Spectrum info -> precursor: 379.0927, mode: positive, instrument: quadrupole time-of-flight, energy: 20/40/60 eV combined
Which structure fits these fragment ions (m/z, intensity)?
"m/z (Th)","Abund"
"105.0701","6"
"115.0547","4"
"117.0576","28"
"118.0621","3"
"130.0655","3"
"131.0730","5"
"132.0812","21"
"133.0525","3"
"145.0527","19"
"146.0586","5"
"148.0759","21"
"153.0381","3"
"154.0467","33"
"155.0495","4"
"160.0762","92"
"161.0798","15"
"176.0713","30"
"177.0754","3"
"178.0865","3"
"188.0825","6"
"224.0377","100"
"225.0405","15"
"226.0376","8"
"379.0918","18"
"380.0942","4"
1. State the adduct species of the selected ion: [M+H]+
2. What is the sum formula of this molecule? C18H16F2N2O3S
3. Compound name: 5-[(5,6-difluoro-2,3-dihydro-1H-isoindol-2-yl)sulfonyl]-3,3-dimethyl-2,3-dihydro-1H-indol-2-one
4. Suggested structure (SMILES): Fc1cc2c(cc1F)CN(S(=O)(=O)c1ccc3c(c1)C(C)(C)C(=O)N3)C2
